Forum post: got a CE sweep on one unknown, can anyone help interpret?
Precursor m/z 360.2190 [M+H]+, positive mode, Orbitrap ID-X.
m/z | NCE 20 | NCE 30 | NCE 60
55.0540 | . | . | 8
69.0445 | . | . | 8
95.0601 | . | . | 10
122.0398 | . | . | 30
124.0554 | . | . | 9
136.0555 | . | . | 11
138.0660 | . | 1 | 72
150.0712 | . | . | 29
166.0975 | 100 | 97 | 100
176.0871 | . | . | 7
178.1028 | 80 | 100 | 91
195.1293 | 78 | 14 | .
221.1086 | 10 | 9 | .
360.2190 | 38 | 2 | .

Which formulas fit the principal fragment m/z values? 221.1086 C12H14FN2O+; 195.1293 C11H16FN2+; 178.1028 C11H13FN+; 166.0975 C8H12N3O+; 150.0712 C9H9FN+; 138.0660 C6H8N3O+; 136.0555 C8H7FN+; 122.0398 C7H5FN+. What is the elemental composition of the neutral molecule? C19H26FN5O. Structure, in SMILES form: CCn1nc(C)c(NC(=O)NC2CCCN(c3ccccc3F)C2)c1C.
